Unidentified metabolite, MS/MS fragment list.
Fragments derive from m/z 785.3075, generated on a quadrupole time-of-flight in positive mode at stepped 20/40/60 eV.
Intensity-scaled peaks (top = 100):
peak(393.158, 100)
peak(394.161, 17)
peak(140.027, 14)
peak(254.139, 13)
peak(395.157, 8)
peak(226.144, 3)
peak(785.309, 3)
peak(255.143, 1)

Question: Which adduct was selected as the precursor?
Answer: [2M+H]+
Question: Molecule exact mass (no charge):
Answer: 392.1503
Question: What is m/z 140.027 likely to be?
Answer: C7H7ClN+
Question: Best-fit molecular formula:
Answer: C20H25ClN2O4
Question: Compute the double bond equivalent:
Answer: 9
Question: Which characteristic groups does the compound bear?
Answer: amide, lactam, benzene ring, aryl chloride
Question: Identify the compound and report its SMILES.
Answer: O=C(C1CC(=O)N(c2ccccc2Cl)C1)N1CCOCC2(CCOCC2)C1
